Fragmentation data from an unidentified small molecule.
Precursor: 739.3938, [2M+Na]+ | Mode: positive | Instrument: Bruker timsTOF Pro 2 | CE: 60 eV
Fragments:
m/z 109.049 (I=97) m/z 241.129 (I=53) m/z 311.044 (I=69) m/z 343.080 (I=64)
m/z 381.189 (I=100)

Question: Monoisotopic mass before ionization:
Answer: 358.2005
Question: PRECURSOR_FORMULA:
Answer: C38H52N8NaO6+
Question: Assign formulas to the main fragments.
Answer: 381.189 C19H26N4NaO3+
Question: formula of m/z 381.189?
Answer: C19H26N4NaO3+
Question: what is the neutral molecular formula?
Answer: C19H26N4O3
Question: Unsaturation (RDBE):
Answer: 9
Question: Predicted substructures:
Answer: amide
Question: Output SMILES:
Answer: Cn1ccc(C(=O)NC2(c3noc(C4CCCO4)n3)CCCCCC2)c1
